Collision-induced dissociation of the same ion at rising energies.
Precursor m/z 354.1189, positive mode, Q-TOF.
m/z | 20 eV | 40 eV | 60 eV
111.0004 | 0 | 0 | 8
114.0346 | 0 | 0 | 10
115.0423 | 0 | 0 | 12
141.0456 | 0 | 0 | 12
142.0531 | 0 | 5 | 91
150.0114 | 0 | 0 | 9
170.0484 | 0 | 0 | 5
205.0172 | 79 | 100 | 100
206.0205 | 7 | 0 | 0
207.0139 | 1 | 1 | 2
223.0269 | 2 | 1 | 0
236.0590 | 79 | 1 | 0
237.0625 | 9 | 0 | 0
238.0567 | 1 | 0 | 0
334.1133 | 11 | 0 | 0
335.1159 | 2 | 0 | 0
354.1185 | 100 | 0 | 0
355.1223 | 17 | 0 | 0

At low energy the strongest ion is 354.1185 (C17H19ClF2N3O+), but at high energy 205.0172 (C10H6ClN2O+) outgrows it.
- Identify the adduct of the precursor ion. [M+H]+
- Formula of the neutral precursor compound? C17H18ClF2N3O
- Which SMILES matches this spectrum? CN(C(=O)c1ccn(-c2ccccc2Cl)n1)C1CCC(F)(F)CC1
